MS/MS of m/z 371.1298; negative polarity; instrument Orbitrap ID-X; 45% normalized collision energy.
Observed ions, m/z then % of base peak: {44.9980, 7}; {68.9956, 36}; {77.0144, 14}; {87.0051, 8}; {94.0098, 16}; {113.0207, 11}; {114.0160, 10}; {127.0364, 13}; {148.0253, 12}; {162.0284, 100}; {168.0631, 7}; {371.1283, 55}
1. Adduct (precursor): [M-H]-
2. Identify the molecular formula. C17H17F5N4
3. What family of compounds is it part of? Organoheterocyclic compounds > Piperidines > Benzylpiperidines
4. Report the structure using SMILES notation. Fc1ccc(CN2CCC(Nc3ccc(C(F)(F)F)nn3)CC2)cc1F
